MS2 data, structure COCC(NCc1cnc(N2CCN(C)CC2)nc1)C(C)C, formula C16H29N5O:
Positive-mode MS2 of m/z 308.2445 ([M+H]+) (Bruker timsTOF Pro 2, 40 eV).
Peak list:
70.0651 (3), 84.0814 (7), 95.0612 (4), 98.0845 (7), 107.0600 (4), 121.0757 (3), 122.0711 (8), 124.0881 (3), 134.0716 (5), 135.0796 (6), 136.0873 (100), 147.0797 (3), 148.0865 (3), 149.0940 (3), 150.1023 (3), 162.1027 (13), 191.1293 (24), 193.1452 (5)
CCS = 183.8
